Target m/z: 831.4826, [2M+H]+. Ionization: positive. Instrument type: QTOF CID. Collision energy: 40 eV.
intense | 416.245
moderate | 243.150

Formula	C25H29N5O
Smiles	N(C(=O)N1CCC2(CCN(Cc3ccccc3)C2)C1)c1cn(C)nc1-c1ccccc1
